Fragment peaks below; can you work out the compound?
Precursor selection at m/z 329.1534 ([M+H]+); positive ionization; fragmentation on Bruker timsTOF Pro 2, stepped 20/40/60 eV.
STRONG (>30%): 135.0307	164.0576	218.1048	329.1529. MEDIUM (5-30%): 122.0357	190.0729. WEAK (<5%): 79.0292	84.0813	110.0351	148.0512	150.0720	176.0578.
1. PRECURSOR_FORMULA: C16H18FN6O+
2. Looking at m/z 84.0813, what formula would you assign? C5H10N+
3. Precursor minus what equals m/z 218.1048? C6H6FN
4. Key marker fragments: 84.0813 = tetrahydropyridinium (piperidine type)
5. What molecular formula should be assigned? C16H17FN6O
6. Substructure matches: aniline nitrogen, benzene ring, piperidine, pyrazole, pyrimidine, aryl fluoride
7. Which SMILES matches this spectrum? O=c1nc(N2CCC(Nc3ccc(F)cc3)CC2)[nH]c2[nH]ncc12
